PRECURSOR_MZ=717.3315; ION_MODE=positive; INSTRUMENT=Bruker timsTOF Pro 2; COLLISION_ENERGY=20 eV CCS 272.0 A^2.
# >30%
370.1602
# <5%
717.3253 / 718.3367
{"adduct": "[2M+Na]+", "neutral_mass": "347.1708", "formula": "C17H24F3NO3"}
